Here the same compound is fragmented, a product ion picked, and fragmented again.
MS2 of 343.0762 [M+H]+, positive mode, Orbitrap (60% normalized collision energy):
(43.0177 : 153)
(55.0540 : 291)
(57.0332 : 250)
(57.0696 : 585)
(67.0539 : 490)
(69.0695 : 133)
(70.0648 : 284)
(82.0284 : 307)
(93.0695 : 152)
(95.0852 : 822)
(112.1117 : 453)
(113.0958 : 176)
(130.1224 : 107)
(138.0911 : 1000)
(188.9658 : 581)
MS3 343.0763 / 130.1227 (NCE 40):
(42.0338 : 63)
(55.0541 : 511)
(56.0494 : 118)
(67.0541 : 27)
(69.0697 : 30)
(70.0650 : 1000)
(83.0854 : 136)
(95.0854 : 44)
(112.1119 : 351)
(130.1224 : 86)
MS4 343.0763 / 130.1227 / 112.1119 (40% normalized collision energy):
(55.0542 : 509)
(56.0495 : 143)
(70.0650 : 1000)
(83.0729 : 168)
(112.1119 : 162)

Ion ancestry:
C13H20BrN4O2+, minus C6H4BrN3O gives C7H16NO+, minus H2O gives C7H14N+
{"formula": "C13H19BrN4O2", "smiles": "CC1(C)CN(C(=O)NCc2ncc(Br)cn2)CCC1O"}
